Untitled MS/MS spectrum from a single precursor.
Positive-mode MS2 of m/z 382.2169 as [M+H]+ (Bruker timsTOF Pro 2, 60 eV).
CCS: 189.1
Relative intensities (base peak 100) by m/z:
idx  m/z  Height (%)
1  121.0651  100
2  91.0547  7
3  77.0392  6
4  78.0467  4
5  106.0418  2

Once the [M+H]+ adduct is accounted for, M = 382.2169 - 1.0073 = 381.2096 Da.
formula_candidates=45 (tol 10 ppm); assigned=C19H31N3O3S; error=+2.7 ppm; rdbe=6
Here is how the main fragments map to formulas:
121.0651 C8H9O+, loss of C11H23N3O2S; methoxybenzyl
91.0547 C7H7+, loss of C12H25N3O3S; benzyl/tropylium
78.0467 C6H6+, loss of C13H26N3O3S
77.0392 C6H5+, loss of C13H27N3O3S; phenyl
Annotation: COc1ccc(CN2CCCN(S(=O)(=O)N3CCCCCC3)CC2)cc1, C19H31N3O3S
